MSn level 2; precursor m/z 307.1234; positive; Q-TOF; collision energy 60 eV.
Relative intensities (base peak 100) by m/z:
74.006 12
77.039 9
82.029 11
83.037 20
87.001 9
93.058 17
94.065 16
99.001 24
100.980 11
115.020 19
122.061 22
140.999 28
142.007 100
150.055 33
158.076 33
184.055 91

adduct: [M+H]+
neutral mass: 306.1150
precursor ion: C14H19N4O2S+
fragments: 184.055 C7H10N3OS+; 150.055 C8H8NO2+; 142.007 C4H4N3OS+
formula: C14H18N4O2S
rdbe: 8
groups: amide
smiles: CC(C)Cc1nnc(NC(=O)c2coc(CC3CC3)n2)s1
